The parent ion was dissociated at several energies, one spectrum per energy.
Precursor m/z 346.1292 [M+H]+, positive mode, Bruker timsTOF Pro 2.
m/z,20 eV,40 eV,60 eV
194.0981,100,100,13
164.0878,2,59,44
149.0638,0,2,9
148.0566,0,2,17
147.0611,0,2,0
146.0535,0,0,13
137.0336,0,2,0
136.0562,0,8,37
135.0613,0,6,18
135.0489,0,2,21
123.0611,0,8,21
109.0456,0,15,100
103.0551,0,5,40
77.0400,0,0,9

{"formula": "C14H15F4N5O", "smiles": "Fc1ccccc1C1CN(Cc2nnnn2CC(F)(F)F)CCO1"}
